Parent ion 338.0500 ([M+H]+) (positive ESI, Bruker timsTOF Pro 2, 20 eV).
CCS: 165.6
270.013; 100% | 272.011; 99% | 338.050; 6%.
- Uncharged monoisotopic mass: 337.0426
- Which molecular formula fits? C14H16BrN3O2
- Give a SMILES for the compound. O=C(c1ccc(Br)o1)N1CCCCC1Cn1cccn1
- What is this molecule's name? 1-(5-bromofuran-2-carbonyl)-2-[(1H-pyrazol-1-yl)methyl]piperidine
